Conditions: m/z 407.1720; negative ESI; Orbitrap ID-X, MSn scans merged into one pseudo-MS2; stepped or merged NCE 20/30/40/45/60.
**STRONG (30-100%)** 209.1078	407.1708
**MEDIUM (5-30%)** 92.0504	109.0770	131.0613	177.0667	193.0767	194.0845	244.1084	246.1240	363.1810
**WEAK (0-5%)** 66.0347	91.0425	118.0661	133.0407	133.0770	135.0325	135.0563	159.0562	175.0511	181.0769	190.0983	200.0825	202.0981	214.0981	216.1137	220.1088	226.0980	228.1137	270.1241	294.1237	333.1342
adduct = [M-H]-
formula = C22H24N4O4
groups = carboxylic acid, aniline nitrogen, benzene ring, pyridine, morpholine, pyrimidine
smiles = Cc1cc(C(C)Nc2ccccc2C(=O)O)c2nc(N3CCOCC3)cc(=O)n2c1
